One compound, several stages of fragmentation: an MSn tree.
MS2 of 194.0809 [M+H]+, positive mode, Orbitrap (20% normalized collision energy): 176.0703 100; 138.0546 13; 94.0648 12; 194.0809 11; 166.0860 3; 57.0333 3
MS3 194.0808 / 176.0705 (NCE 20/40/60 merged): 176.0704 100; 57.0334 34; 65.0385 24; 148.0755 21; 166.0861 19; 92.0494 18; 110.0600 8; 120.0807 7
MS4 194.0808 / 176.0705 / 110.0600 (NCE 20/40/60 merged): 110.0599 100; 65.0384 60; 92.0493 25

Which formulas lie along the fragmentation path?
C10H12NO3+, minus H2O gives C10H10NO2+, minus C4H2O gives C6H8NO+
Q: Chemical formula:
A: C10H11NO3
Q: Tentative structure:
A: CCC(=O)Nc1cccc(C(=O)O)c1
